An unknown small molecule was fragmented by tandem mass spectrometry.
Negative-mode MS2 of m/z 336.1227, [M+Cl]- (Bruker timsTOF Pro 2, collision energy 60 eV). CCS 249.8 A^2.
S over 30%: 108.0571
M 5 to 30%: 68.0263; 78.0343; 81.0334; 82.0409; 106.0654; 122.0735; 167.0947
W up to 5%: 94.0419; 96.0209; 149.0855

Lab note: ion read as [M+Cl]-, so M = 336.1227 - 34.9694 = 301.1533 Da.
Mass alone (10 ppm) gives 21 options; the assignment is C15H19N5O2, error -1.9 ppm, RDBE 9.
Formulas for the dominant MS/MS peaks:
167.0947 C7H11N4O-, loss of C8H8ClNO
108.0571 C5H6N3-, loss of C10H13ClN2O2
106.0654 C7H8N-, loss of C8H11ClN4O2
82.0409 C3H4N3-, loss of C12H15ClN2O2
81.0334 C5H5O-, loss of C10H14ClN5O
78.0343 C5H4N-, loss of C10H15ClN4O2
68.0263 C2H2N3-, loss of C13H17ClN2O2
Proposed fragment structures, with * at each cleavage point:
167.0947 *NCC1CCC(c2ncn[nH]2)O1
108.0571 *CCC(*)c1ncn[nH]1
106.0654 *c1[nH]ccc1C1CC1
82.0409 *C(*)c1ncn[nH]1
Confirmed: O=C(NCC1CCC(c2ncn[nH]2)O1)c1[nH]ccc1C1CC1 (C15H19N5O2).
